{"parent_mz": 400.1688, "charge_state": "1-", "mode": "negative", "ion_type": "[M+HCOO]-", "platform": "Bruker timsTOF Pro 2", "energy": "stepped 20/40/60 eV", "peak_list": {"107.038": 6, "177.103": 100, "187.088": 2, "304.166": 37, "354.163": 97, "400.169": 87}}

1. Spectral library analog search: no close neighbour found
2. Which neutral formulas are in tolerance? C14H28Cl2FN5 (0.0 ppm), C17H23F2N3O3 (-0.4 ppm), C11H24F2N7O2P (+2.5 ppm), C15H22F5N3O (+6.5 ppm), C13H27F2N5S2 (+8.5 ppm); 47 CHNOPSFCl formulas within 10 ppm
3. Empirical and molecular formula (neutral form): C17H23F2N3O3
4. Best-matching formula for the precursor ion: C18H24F2N3O5-
5. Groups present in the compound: aniline nitrogen, urea, benzene ring, pyrrolidine
6. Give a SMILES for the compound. O=C(NC1CCOCC1)NC1CCN(c2ccccc2OC(F)F)C1
